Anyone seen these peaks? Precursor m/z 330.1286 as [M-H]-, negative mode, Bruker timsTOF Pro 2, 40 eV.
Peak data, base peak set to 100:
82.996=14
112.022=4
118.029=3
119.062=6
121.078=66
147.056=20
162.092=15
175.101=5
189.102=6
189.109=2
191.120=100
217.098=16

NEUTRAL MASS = 331.1354
FRAGMENTS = 217.098 C12H13N2O2-; 191.120 C11H15N2O-; 189.102 C11H13N2O-; 162.092 C10H12NO-; 147.056 C8H7N2O-; 121.078 C7H9N2-; 119.062 C7H7N2-; 82.996 C4H3S-
FORMULA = C17H21N3O2S
GROUPS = amide; urea; benzene ring; thiophene
SMILES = CCCC(=O)Nc1cccc(CNC(=O)NCc2cccs2)c1
